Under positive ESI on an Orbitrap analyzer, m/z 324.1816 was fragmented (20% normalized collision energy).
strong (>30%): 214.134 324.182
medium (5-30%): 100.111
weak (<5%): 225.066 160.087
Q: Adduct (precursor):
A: [M+H]+
Q: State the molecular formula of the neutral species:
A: C18H21N5O
Q: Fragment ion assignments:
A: 214.134 C13H16N3+
Q: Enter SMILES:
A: Cc1ccc(OCC2CCN(c3nc4ccccc4n3C)C2)nn1
